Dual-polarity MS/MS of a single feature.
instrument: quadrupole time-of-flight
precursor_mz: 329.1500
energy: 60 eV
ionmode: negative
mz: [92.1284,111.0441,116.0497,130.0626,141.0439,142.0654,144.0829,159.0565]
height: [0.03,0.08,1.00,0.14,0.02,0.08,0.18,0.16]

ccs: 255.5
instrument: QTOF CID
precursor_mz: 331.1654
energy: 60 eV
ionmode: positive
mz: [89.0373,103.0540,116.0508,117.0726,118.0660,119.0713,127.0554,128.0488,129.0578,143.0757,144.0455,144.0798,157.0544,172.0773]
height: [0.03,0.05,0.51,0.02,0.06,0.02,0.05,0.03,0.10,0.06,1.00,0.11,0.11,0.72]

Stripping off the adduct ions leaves 330.1573 from 329.1500 as [M-H]-; 330.1581 from 331.1654 as [M+H]+.
1. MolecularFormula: C18H22N2O4
2. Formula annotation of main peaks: from the [M+H]+ precursor, 172.0773 C11H10NO+, 157.0544 C10H7NO+, 144.0455 C9H6NO+, 129.0578 C9H7N+, 116.0508 C8H6N+
3. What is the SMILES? CCn1cc(C(=O)NC2(CC(=O)O)CCOCC2)c2ccccc21
